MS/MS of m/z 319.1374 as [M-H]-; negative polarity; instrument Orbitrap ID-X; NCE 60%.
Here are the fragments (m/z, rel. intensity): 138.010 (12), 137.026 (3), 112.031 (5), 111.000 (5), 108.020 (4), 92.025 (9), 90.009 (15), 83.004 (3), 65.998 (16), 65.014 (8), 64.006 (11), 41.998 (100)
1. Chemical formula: C16H18F2N4O
2. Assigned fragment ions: 138.010 C5HFN3O-; 90.009 C4N3-; 65.998 C3NO-; 64.006 C3N2-; 41.998 CNO-
3. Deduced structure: Cc1ccccc1CC1CN(C(=O)Nc2cnn(C(F)F)c2)C1
